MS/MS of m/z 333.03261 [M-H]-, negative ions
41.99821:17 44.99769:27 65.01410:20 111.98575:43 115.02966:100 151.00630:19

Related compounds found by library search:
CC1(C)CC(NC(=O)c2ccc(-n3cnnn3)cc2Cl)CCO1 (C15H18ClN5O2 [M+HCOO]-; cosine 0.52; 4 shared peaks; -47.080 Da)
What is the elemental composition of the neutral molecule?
C13H11ClN6OS
Elucidated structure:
Cc1ncc(CNC(=O)c2ccc(-n3cnnn3)cc2Cl)s1
Which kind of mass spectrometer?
Orbitrap ID-X
Energy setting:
NCE 60%
